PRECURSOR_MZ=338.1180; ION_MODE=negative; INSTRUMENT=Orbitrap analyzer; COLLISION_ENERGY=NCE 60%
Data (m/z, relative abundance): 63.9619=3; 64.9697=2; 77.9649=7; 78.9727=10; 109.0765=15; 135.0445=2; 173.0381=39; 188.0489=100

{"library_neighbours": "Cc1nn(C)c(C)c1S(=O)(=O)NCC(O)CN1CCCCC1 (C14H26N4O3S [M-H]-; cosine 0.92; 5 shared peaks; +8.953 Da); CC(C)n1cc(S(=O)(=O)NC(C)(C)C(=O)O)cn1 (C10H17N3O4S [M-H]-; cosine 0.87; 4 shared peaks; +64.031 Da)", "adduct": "[M-H]-", "candidate_formulas": "C15H21N3O4S (0.0 ppm), C9H20F3N3O7 (-0.2 ppm), C16H14FN7O (+2.6 ppm), C12H22FN3O5S (-3.4 ppm); 30 CHNOPSFCl formulas within 5 ppm", "formula": "C15H21N3O4S", "fragments": "109.0765 C6H9N2-, 78.9727 HNO2S-, 77.9649 NO2S-, 63.9619 O2S-", "smiles": "Cc1nn(C)c(C)c1S(=O)(=O)NCC1(O)CCCc2occc21"}
